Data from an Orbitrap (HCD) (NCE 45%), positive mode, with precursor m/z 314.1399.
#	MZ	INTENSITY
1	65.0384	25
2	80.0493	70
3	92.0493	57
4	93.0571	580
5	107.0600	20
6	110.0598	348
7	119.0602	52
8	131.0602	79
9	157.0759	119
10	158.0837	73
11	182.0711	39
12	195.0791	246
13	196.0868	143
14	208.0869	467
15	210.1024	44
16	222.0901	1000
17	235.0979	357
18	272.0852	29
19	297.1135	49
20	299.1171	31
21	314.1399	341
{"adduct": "[M+H]+", "neutral_mass": "313.1327", "precursor_ion": "C19H16N5+", "fragments": "235.0979 C14H11N4+; 222.0901 C13H10N4+; 208.0869 C13H10N3+; 195.0791 C12H9N3+; 93.0571 C6H7N+", "formula": "C19H15N5", "rdbe": "15", "groups": "aniline nitrogen; nitrile; benzene ring; pyridine; imidazole", "smiles": "c1(C#N)c(C)cc(NCc2ccccn2)n2c1nc1ccccc12"}
